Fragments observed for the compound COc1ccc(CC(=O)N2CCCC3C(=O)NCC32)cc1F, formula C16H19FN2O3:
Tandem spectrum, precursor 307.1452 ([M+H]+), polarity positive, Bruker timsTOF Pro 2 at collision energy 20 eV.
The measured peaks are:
124.0760 (25);
139.0557 (331);
141.1025 (1000);
307.1457 (957)
CCS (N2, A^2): 174.8
